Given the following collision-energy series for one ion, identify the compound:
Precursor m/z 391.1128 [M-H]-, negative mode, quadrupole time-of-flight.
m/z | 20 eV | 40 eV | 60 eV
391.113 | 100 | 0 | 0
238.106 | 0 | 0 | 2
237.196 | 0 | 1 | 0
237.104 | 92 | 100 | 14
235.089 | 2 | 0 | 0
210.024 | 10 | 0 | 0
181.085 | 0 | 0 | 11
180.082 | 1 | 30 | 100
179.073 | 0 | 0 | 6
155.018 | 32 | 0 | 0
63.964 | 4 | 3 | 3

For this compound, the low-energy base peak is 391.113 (C22H19N2O3S-) and the high-energy base peak is 180.082 (C13H10N-).
Formula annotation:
C22H20N2O3S
Deduced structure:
O=C(CNS(=O)(=O)Cc1ccccc1)Nc1ccc2c(c1)Cc1ccccc1-2
